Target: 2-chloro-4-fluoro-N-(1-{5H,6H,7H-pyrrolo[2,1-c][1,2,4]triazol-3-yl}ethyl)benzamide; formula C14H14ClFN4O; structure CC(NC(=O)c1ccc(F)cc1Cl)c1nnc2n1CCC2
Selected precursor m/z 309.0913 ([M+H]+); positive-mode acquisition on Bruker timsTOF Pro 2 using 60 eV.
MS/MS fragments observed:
82.040[5%] = C3H4N3+;
108.056[8%];
108.984[13%] = C6H2Cl+;
110.072[18%];
128.991[77%] = C6H3ClF+;
136.088[16%];
156.988[100%]
